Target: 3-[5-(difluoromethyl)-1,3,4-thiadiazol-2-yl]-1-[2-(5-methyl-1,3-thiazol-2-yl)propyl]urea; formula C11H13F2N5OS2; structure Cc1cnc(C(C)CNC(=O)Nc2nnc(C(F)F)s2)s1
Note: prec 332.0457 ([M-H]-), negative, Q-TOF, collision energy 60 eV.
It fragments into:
{"ms2": [[72.987,56],[74.971,72],[81.976,83,"C3NS-"],[108.981,9],[129.988,100,"C3HFN3S-"],[131.051,2],[149.995,93,"C3H2F2N3S-"]]}
CCS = 177.3
